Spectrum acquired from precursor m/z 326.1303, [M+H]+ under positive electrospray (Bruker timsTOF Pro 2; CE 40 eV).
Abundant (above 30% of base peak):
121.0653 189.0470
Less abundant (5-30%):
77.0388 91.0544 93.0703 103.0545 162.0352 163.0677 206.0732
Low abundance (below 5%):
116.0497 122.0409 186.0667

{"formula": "C18H16FN3O2", "smiles": "CC(NC(=O)c1c[nH]nc1-c1ccccc1F)c1cccc(O)c1"}
